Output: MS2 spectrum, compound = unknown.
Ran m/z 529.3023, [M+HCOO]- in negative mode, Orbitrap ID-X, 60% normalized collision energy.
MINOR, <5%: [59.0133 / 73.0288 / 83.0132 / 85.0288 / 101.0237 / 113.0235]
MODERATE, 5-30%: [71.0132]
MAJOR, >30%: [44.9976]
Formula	C26H44O8
Groups	alcohol; glycoside
Smiles	CC1(C(O)CO)C=C2CCC3C(C)(C)C(OC4OC(CO)C(O)C(O)C4O)CCC3(C)C2CC1
Name	Darutoside
